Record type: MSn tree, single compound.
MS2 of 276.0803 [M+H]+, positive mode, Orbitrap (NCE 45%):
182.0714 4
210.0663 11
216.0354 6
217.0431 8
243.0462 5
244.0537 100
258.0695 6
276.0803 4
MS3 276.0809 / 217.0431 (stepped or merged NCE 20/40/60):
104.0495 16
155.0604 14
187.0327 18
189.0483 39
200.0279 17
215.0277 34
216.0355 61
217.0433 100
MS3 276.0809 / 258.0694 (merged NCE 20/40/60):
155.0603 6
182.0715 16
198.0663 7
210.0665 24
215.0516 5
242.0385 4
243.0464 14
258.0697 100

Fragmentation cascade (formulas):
C13H14N3O2S+, minus C2H5NO gives C11H9N2OS+
C13H14N3O2S+, minus H2O gives C13H12N3OS+
1. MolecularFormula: C13H13N3O2S
2. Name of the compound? Collismycin A
3. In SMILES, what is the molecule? c1(C=NO)nc(-c2ccccn2)cc(OC)c1SC
